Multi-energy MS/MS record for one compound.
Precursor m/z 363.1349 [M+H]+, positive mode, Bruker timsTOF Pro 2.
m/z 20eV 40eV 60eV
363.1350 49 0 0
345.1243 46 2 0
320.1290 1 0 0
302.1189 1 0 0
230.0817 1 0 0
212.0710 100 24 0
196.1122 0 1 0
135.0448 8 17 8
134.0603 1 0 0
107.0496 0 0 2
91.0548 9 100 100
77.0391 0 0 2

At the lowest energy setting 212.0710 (C13H10NO2+) is the base peak; at the highest, 91.0548 (C7H7+) is.
{"fragments": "345.1243 C21H17N2O3+; 212.0710 C13H10NO2+; 135.0448 C8H7O2+; 91.0548 C7H7+", "formula": "C21H18N2O4", "smiles": "O=C(O)c1cccc(CNC(=O)c2cccn(Cc3ccccc3)c2=O)c1"}
